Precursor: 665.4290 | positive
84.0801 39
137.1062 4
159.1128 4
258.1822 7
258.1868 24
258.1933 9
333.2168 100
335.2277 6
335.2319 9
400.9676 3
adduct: [2M+H]+
formula: C19H28N2O3
groups: carboxylic acid; amide; secondary amine; benzene ring; pyrrolidine
smiles: c1cc(CCCC)ccc1CC(=O)N1CCC(C)(NCC(=O)O)C1
instrument: Bruker timsTOF Pro 2
collision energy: 40 eV
ccs: 256.4
